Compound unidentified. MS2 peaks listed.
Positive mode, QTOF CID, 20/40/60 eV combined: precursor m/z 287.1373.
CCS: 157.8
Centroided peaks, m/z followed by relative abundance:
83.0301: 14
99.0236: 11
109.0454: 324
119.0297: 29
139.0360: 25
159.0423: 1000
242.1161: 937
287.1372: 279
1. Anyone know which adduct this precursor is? [M+H]+
2. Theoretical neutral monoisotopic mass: 286.1293
3. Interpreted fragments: 242.1161 C13H15F3N+, 159.0423 C8H6F3+
4. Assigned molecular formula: C14H17F3N2O
5. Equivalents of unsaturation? 6
6. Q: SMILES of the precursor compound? NC(=O)C1CCCCN1Cc1ccccc1C(F)(F)F
